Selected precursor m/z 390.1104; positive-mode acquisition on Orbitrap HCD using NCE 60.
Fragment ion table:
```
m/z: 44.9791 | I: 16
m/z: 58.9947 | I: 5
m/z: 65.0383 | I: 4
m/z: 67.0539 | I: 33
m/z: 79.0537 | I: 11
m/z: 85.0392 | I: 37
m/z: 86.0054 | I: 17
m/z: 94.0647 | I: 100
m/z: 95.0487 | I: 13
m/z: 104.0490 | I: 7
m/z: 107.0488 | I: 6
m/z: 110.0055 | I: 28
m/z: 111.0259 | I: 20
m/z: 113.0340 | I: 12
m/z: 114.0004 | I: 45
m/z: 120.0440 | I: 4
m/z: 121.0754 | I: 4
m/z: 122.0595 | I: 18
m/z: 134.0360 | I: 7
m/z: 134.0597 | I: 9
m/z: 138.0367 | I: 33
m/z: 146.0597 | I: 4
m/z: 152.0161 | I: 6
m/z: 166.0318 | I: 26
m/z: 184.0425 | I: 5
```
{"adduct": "[M+H]+", "formula": "C18H19N3O5S", "class": "Beta lactams", "name": "Cefprozil", "smiles": "CC=CC1=C(C(=O)O)N2C(=O)C(NC(=O)C(N)c3ccc(O)cc3)C2SC1"}
